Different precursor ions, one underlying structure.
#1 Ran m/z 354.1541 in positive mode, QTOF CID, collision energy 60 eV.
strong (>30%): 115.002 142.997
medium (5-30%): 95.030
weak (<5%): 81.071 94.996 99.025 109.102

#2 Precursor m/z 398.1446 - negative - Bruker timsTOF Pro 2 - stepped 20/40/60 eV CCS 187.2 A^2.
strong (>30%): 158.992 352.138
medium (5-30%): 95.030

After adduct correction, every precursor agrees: 353.1468 from 354.1541 as [M+H]+, 353.1464 from 398.1446 as [M+HCOO]-.
What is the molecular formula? C18H24FNO3S
Which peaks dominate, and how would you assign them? from the [M+H]+ precursor, 142.997 C6H4FOS+, 115.002 C5H4FS+, 109.102 C8H13+, 95.030 C6H4F+, 81.071 C6H9+
Structure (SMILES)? CC(CS(=O)(=O)c1ccc(F)cc1)C(=O)NCCC1=CCCCC1
